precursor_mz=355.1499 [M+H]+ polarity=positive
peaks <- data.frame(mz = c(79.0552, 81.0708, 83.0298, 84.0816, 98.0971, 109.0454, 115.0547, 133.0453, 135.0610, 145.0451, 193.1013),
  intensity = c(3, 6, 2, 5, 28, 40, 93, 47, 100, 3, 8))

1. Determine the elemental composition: C17H23FN2O3S
2. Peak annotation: 145.0451 C10H6F+, 135.0610 C9H8F+, 133.0453 C9H6F+, 115.0547 C9H7+, 109.0454 C7H6F+, 98.0971 C6H12N+, 84.0816 C5H10N+, 81.0708 C6H9+
3. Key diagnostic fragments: 109.0454 = fluorobenzyl; 84.0816 = tetrahydropyridinium (piperidine type)
4. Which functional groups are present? amide, sulfonamide, benzene ring, piperidine, aryl fluoride
5. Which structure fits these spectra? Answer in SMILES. CS(=O)(=O)NCC1CCCCN1C(=O)CC=Cc1ccc(F)cc1
6. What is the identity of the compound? N-({1-[4-(4-fluorophenyl)but-3-enoyl]piperidin-2-yl}methyl)methanesulfonamide
7. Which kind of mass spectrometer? Bruker timsTOF Pro 2
8. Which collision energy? 60 eV
9. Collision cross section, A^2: 180.7
